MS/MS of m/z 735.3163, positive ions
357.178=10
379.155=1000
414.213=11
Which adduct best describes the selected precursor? [2M+Na]+
Best-fit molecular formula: C19H21FN4O2
For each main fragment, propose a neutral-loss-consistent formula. 379.155 C19H21FN4NaO2+
Instrument: Bruker timsTOF Pro 2
Collision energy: 40 eV
Collision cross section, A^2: 271.3
